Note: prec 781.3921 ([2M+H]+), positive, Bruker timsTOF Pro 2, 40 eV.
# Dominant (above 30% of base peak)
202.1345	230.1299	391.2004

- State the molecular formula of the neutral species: C20H22N8O
- Connectivity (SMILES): O=C(Nc1cnn(-c2ncccn2)c1)C1CC2CCCCC2N1c1ncccn1
